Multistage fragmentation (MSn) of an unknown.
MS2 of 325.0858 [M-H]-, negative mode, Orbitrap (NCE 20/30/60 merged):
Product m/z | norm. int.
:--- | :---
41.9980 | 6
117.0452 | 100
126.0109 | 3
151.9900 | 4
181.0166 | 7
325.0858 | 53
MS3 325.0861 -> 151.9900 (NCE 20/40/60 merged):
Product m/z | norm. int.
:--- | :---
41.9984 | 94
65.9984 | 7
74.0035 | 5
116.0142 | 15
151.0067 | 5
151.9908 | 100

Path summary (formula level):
C17H14ClN4O- -(C10H11N3)-> C7H3ClNO-
1. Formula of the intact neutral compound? C17H15ClN4O
2. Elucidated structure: n1cn(C2CN(C(=O)Nc3cccc(Cl)c3)C2)c2ccccc12
